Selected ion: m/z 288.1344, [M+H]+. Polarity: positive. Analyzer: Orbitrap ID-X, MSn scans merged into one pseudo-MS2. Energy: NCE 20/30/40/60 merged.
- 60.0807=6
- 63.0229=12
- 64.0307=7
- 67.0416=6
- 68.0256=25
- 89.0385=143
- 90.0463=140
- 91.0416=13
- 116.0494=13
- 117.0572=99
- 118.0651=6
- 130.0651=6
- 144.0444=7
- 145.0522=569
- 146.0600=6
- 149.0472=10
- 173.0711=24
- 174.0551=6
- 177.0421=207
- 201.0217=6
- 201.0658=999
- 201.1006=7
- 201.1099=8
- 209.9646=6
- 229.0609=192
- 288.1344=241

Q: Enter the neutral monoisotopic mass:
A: 287.1270
Q: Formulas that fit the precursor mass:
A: C15H17N3O3 (+0.5 ppm), C10H18ClN7O (+3.4 ppm), C9H18N7O2P (+4.1 ppm); 13 CHNOPSFCl formulas within 5 ppm
Q: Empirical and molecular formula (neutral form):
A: C15H17N3O3
Q: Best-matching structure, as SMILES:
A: CC(C)NC(=O)CNC(=O)c1ccnc(-c2ccco2)c1
